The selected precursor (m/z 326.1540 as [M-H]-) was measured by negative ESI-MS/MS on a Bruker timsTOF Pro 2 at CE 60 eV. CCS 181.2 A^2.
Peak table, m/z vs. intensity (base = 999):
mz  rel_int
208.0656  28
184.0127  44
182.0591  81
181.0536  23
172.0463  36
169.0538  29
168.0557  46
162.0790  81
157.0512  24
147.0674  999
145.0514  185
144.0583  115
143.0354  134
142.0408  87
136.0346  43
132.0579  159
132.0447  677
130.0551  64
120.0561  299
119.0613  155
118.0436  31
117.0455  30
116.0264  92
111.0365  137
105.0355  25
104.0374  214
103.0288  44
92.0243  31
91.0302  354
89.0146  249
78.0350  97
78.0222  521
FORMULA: C16H18FN7
SMILES: CCc1nnc2ccc(NC3CCN(c4ncccc4F)C3)nn12
NAME: N-{3-ethyl-[1,2,4]triazolo[4,3-b]pyridazin-6-yl}-1-(3-fluoropyridin-2-yl)pyrrolidin-3-amine
